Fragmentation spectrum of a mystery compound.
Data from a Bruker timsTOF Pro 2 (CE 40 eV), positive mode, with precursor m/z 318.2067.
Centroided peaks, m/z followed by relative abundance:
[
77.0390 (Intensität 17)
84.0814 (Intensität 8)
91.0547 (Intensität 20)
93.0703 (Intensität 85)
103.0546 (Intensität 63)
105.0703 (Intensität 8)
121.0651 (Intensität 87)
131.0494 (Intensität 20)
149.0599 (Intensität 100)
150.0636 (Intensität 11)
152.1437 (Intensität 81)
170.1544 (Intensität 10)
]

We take [M+H]+, so the intact neutral weighs 318.2067 - 1.0073 = 317.1994 Da.
Mass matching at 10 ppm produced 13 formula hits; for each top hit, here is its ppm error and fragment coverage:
C19H27NO3 +1.0 ppm, 98%
C12H27N7OS -1.1 ppm, 62%
C15H23N7O +9.5 ppm, 78%
Fragment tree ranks C19H27NO3 first (+1.0 ppm, RDBE 7).
Peak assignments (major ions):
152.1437 C10H18N+, loss of C9H10O3
149.0599 C9H9O2+, loss of C10H19NO
131.0494 C9H7O+, loss of C10H21NO2
121.0651 C8H9O+, loss of C11H19NO2
103.0546 C8H7+, loss of C11H21NO3
93.0703 C7H9+, loss of C12H19NO3
91.0547 C7H7+, loss of C12H21NO3; benzyl/tropylium
Likely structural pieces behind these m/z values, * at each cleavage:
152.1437 *C1CCN(*)CC1C1CCCC1
149.0599 *C(C(=O)O)c1ccccc1C
131.0494 *C(=O)C(*)c1ccccc1C
103.0546 *C(*)c1ccccc1C
Verdict: Cc1ccccc1C(C(=O)O)N1CCC(O)C(C2CCCC2)C1 (formula C19H27NO3).
